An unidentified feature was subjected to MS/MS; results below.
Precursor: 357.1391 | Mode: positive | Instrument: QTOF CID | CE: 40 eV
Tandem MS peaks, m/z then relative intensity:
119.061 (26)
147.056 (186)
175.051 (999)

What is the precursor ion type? [M+H]+
Q: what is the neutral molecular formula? C18H20N4O2S
Enter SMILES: Cc1csc(C2CCCN(C(=O)c3ccc4c(c3)[nH]c(=O)n4C)C2)n1
Putative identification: 1-methyl-5-[3-(4-methyl-1,3-thiazol-2-yl)piperidine-1-carbonyl]-2,3-dihydro-1H-1,3-benzodiazol-2-one
